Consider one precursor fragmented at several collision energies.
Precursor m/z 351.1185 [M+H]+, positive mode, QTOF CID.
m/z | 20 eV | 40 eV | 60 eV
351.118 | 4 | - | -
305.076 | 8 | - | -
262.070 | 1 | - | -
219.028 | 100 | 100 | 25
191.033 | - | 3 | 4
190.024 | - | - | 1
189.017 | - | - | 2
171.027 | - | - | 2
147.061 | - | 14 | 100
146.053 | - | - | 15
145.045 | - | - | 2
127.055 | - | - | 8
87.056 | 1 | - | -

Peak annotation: 219.028 C12H8FOS+. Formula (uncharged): C17H19FN2O3S. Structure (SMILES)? CCOC(=O)NCCNC(=O)c1cc(C)c(-c2ccc(F)cc2)s1.
